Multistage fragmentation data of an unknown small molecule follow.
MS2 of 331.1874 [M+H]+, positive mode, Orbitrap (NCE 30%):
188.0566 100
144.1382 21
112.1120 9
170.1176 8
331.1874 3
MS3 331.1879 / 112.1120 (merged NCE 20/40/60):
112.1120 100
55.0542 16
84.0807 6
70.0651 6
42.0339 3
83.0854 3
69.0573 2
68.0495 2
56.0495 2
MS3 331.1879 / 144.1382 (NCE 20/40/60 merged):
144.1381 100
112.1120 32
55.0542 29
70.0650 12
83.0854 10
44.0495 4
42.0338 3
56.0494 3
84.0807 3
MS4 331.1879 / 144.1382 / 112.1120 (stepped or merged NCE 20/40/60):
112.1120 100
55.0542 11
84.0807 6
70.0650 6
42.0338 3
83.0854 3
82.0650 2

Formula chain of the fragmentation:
C16H23N6O2+, minus C9H9N5O2 gives C7H14N+
C16H23N6O2+, minus C8H5N5O gives C8H18NO+, minus CH4O gives C7H14N+
formula: C16H22N6O2
smiles: N(C(=O)N1CCC(C)(COC)CC1)c1cnn(-c2ncccn2)c1
